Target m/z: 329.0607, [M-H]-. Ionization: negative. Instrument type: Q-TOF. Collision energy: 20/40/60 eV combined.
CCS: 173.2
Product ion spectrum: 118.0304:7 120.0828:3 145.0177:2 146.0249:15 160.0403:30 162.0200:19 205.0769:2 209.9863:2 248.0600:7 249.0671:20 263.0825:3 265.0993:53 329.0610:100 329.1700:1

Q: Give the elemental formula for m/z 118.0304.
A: C7H4NO-
Q: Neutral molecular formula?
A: C16H14N2O4S
Q: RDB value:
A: 11
Q: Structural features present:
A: imide, aniline nitrogen, sulfonamide, benzene ring
Q: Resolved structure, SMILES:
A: C1(=O)NC(=O)c2cc(S(=O)(=O)Nc3ccccc3CC)ccc21
Q: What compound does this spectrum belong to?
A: N-(2-ethylphenyl)-1,3-dioxo-2,3-dihydro-1H-isoindole-5-sulfonamide
